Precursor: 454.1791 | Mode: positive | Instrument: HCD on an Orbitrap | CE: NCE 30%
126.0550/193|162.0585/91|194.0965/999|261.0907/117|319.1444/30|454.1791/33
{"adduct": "[M+H]+", "candidate_formulas": "C24H27N3O4S (-0.9 ppm), C17H24F5N7S (-3.5 ppm), C12H30F2N7O5PS (-3.7 ppm), C17H34Cl2FNO7 (+4.8 ppm); 110 CHNOPSFCl formulas within 5 ppm", "formula": "C24H27N3O4S", "fragments": "261.0907 C10H17N2O4S+, 194.0965 C14H12N+, 126.0550 C6H8NO2+", "rdbe": "13", "smiles": "O=C(NCCN1CCS(=O)(=O)CC1)C1CC(=O)N(c2ccc3c(c2)Cc2ccccc2-3)C1"}
